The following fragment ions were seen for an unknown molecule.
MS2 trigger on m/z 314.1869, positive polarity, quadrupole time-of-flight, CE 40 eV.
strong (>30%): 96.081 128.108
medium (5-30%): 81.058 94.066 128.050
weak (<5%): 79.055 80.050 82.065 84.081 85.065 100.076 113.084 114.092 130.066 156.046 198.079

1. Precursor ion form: [M+H-H2O]+
2. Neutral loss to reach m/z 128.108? C11H10N2O
3. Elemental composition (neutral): C18H25N3O3
4. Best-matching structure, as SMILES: N1(C)CCC(NC(=O)NC2CCCCC2Oc2ccccc2)C1=O
5. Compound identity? 3-(1-methyl-2-oxopyrrolidin-3-yl)-1-(2-phenoxycyclohexyl)urea
